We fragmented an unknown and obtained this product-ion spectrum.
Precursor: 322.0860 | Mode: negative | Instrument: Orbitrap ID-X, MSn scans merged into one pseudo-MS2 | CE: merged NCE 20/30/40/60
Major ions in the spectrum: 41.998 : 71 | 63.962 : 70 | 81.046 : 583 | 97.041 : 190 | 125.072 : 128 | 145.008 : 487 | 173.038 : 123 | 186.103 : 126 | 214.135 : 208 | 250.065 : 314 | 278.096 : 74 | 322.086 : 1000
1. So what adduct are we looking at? [M-H]-
2. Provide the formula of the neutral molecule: C14H17N3O4S
3. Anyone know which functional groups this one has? carboxylic acid; sulfonamide; benzene ring; imidazole
4. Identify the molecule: 4-[(1-ethyl-2-methyl-1H-imidazole-4-sulfonamido)methyl]benzoic acid
5. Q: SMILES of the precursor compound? CCn1cc(S(=O)(=O)NCc2ccc(C(=O)O)cc2)nc1C
